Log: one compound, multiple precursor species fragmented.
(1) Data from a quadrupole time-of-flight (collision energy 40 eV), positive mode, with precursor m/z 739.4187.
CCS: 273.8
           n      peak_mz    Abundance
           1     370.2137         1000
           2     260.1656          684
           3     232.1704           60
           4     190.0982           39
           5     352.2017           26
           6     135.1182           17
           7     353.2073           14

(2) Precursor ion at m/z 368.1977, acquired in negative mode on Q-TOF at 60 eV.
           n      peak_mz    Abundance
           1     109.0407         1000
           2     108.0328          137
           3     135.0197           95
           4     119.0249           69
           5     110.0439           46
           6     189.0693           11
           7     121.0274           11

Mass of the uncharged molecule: 369.2057 from 739.4187 as [2M+H]+; 369.2050 from 368.1977 as [M-H]-.
Q: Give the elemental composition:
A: C21H27N3O3
Q: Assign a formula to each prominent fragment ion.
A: from the [2M+H]+ precursor, 370.2137 C21H28N3O3+; 260.1656 C16H22NO2+; 232.1704 C15H22NO+; 190.0982 C10H12N3O+
Q: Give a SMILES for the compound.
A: O=C(Nc1cnccc1O)C1CCCN1C(=O)C12CC3CC(CC(C3)C1)C2
Q: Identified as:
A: 1-(adamantane-1-carbonyl)-N-(4-hydroxypyridin-3-yl)pyrrolidine-2-carboxamide
